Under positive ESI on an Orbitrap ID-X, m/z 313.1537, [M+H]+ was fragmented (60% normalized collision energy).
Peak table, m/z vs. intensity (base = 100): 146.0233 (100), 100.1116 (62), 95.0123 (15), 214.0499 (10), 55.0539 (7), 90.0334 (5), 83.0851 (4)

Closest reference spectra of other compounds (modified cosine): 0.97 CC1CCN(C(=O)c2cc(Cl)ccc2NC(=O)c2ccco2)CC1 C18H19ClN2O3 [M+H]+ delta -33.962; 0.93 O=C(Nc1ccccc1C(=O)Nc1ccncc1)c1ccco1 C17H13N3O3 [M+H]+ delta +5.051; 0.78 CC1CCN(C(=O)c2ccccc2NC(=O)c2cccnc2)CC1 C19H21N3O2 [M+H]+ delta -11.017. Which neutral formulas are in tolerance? C13H21ClN6O (-0.4 ppm), C8H18F2N8O3 (-1.8 ppm), C18H20N2O3 (-3.1 ppm), C9H22FN6O3P (-3.5 ppm), C16H19F3N2O (+4.7 ppm); 18 CHNOPSFCl formulas within 5 ppm. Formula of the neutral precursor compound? C18H20N2O3. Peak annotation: 146.0233 C8H4NO2+, 100.1116 C6H14N+, 95.0123 C5H3O2+. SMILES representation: CC1CCCN(C(=O)c2ccccc2NC(=O)c2ccco2)C1. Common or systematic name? N-{2-[(3-methylpiperidin-1-yl)carbonyl]phenyl}furan-2-carboxamide.
